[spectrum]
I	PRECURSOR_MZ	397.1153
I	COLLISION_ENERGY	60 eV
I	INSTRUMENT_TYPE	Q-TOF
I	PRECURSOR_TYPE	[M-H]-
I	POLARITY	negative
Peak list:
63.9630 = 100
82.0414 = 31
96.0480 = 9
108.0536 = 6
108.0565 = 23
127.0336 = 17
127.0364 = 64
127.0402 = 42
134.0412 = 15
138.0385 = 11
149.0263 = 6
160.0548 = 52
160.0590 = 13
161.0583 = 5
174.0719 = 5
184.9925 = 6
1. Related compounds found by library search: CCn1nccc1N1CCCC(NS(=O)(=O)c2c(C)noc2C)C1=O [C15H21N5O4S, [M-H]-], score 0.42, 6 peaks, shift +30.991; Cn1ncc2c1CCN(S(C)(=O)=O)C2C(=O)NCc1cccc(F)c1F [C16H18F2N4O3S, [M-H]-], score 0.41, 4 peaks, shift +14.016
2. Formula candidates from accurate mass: C17H20F2N4O3S (+0.4 ppm), C12H26F3N2O5PS (-6.6 ppm), C12H18F4N8OS (-8.7 ppm); 175 CHNOPSFCl formulas within 10 ppm
3. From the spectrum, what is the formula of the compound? C17H20F2N4O3S
4. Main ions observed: 127.0364 C7H5F2-, 82.0414 C3H4N3-, 63.9630 O2S-
5. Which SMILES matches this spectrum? CCn1nccc1N1CCCC(NS(=O)(=O)Cc2c(F)cccc2F)C1=O
